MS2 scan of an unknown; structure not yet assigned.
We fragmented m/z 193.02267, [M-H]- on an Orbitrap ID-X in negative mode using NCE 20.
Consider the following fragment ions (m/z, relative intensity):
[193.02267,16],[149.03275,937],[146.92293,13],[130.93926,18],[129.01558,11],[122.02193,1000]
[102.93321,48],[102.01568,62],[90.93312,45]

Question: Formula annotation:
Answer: C6H5F3N2O2
Question: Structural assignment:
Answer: Cn1ncc(C(F)(F)F)c1C(=O)O
